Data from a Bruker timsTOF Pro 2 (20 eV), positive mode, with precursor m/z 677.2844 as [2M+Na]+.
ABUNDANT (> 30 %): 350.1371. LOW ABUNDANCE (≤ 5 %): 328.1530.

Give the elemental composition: C19H21NO4
Any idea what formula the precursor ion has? C38H42N2NaO8+
rdbe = 10
